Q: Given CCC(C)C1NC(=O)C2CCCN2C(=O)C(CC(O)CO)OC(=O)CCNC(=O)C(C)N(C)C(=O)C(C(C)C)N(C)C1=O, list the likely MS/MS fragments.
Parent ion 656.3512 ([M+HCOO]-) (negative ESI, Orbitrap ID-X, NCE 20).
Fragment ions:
faint [below 5%] | 259.0802 / 260.0835 / 496.3117 / 538.3233
moderate [5-30%] | 71.0132 / 406.2793 / 478.3008
intense [above 30% of base peak] | 424.2904 / 610.3440 [C29H48N5O9-]
